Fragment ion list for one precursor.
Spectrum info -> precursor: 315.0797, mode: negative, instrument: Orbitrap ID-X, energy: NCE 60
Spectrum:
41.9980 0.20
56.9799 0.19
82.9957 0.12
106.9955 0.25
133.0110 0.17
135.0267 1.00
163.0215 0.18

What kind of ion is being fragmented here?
[M-H]-
Monoisotopic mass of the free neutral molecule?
316.0882
Composition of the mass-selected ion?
C16H15N2O3S-
Which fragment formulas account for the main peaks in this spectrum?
163.0215 C9H7OS-, 135.0267 C8H7S-, 133.0110 C8H5S-, 106.9955 C6H3S-, 82.9957 C4H3S-, 41.9980 CNO-
Which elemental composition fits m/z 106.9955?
C6H3S-
Which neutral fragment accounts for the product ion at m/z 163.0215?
C7H8N2O2
Which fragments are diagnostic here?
41.9980 = cyanate
What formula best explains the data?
C16H16N2O3S
Ring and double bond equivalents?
10
Please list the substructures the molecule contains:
amide, furan, thiophene
What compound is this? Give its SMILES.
Cc1noc(C)c1C(=O)NCC(c1ccco1)c1cccs1
Which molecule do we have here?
N-[2-(furan-2-yl)-2-(thiophen-2-yl)ethyl]-3,5-dimethyl-1,2-oxazole-4-carboxamide
